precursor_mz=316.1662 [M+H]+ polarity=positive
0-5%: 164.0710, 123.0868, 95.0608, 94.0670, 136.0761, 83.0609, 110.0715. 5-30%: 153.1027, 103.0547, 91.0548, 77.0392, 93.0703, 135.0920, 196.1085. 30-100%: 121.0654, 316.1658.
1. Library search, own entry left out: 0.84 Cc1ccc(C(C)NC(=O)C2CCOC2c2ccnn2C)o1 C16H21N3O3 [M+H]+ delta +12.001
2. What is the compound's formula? C17H21N3O3
3. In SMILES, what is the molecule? Cn1cc(C2OCCC2C(=O)NC2CCCc3occc32)cn1
4. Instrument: Bruker timsTOF Pro 2
5. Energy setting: 20/40/60 eV combined
6. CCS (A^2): 182.8
